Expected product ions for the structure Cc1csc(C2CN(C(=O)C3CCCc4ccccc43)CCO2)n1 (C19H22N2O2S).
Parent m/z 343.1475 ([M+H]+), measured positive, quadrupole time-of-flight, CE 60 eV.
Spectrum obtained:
{"mass_to_charge": [131.086,129.070,116.062,115.055,114.038,91.055,73.012,72.045], "int": [100,14,15,8,18,76,3,4], "label": ["C10H11+","C10H9+","C9H8+","C9H7+","C5H8NS+","C7H7+","","C3H6NO+"]}
CCS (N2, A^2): 173.2
